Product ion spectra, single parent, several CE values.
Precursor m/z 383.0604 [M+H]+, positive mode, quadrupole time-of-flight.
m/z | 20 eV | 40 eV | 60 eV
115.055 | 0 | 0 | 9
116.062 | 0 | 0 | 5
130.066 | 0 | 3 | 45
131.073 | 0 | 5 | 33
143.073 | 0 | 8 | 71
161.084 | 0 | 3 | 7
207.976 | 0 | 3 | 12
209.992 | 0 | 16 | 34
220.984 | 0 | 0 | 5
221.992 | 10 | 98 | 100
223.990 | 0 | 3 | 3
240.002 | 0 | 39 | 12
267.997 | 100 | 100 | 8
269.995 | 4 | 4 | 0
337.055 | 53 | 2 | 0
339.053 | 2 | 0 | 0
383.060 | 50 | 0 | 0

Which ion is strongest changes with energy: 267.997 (C11H11BrNO2+) at the low end, 221.992 (C10H9BrN+) at the high end.
- Chemical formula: C16H19BrN2O4
- Name: 6-bromo-1-[2-(morpholin-4-yl)-2-oxoethyl]-1,2,3,4-tetrahydroquinoline-4-carboxylic acid
- Annotated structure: O=C(O)C1CCN(CC(=O)N2CCOCC2)c2ccc(Br)cc21
